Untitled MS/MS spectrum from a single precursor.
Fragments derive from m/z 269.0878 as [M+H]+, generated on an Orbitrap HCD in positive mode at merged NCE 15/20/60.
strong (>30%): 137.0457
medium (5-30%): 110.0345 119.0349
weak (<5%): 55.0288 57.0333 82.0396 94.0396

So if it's [M+H]+, the molecule itself is 269.0878 - 1.0073 = 268.0805 Da.
Candidates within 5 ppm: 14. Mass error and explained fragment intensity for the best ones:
C10H20O4S2 +0.8 ppm, 81%
C10H12N4O5 -0.9 ppm, 100%
C11H13FN4OS +4.2 ppm, 100%
C11H16N4S2 -4.2 ppm, 91%
Fragment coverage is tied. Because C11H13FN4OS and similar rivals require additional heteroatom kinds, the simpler C10H12N4O5 is chosen (-0.9 ppm; RDBE 7).
Assign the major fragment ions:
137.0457 C5H5N4O+, loss of an anhydropentose (C5H8O4)
119.0349 C5H3N4+, loss of C5H10O5
What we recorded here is inosine, with formula C10H12N4O5 and SMILES O=c1nc[nH]c2c1ncn2C1OC(CO)C(O)C1O.
What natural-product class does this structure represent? Carbohydrates; Nucleosides
Biological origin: Homo sapiens, Fritillaria thunbergii, Escherichia coli and others
